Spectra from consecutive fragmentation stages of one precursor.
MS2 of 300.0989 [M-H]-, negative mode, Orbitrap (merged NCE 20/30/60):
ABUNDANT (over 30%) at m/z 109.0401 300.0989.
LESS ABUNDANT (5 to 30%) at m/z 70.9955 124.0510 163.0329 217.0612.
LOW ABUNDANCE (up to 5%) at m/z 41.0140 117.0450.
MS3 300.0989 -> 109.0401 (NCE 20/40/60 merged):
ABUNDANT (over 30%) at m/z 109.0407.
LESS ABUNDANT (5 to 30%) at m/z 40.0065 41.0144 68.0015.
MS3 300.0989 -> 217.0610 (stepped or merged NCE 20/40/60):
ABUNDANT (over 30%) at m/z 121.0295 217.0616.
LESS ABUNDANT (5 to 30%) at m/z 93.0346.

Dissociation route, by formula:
C15H14N3O4- -(C4H5NO)-> C11H9N2O3-
What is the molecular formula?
C15H15N3O4
Structural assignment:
C1CC1C(=O)Nc1nnc(Cc2ccc3c(c2)OCCO3)o1
